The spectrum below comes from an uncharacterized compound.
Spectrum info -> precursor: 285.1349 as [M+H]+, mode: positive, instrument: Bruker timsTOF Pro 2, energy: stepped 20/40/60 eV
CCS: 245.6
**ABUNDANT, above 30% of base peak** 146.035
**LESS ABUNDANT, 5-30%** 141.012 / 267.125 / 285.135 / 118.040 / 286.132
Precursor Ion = C15H17N4O2+
Fragments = 267.125 C15H15N4O+, 146.035 C7H4N3O+, 118.040 C6H4N3+
Formula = C15H16N4O2
Groups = amide; alcohol; pyrrolidine; pyrazole
Smiles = O=C(c1cnn2ccncc12)N1CC2CC3CC2C1C3O
